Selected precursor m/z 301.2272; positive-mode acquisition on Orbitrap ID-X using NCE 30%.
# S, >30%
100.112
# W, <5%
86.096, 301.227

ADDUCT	[M+H]+
CANDIDATE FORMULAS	C19H28N2O (-0.8 ppm), C14H28F4N2 (+3.5 ppm), C12H25FN8 (+4.3 ppm), C16H29FN2O2 (-4.6 ppm); 5 CHNOPSFCl formulas within 5 ppm
FORMULA	C19H28N2O
SMILES	CCN(CC)C(C)C(=O)Nc1c2c(cc3c1CCC3)CCC2
